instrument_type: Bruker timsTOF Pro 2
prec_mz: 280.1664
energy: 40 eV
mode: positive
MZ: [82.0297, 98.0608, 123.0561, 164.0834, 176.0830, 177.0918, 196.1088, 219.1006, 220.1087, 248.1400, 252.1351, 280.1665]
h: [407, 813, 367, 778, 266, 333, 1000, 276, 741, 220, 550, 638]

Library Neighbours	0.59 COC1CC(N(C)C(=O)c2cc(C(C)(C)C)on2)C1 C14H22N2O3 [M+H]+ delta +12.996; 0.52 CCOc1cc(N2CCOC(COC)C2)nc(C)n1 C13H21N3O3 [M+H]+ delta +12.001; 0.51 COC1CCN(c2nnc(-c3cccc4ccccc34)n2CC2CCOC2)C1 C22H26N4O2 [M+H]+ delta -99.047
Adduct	[M+H]+
Formula	C14H21N3O3
Name	8-[6-methoxy-2-(methoxymethyl)pyrimidin-4-yl]-5-oxa-8-azaspiro[3.5]nonane
Smiles	COCc1nc(OC)cc(N2CCOC3(CCC3)C2)n1
